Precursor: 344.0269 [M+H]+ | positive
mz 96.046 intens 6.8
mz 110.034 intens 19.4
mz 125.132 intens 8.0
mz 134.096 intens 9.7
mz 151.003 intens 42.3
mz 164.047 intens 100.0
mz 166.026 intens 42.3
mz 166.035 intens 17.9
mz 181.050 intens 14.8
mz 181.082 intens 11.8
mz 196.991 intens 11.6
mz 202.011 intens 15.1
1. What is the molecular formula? C13H13NO6S2
2. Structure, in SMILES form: COc1cc(S(=O)(=O)Nc2ccsc2)cc(C(=O)O)c1OC
3. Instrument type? Bruker timsTOF Pro 2
4. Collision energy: 40 eV
5. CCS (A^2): 244.3
